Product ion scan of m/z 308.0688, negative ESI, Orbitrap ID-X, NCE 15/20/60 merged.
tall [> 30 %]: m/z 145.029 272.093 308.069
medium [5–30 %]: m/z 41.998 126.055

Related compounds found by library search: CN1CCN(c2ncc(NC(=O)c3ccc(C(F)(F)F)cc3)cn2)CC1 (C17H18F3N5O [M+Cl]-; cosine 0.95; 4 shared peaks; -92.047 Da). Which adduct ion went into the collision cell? [M+Cl]-. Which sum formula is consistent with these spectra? C15H15NO4. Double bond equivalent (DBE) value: 9. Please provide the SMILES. c12ccccc1c(=O)cc(C(=O)NCC1(O)CCC1)o2.
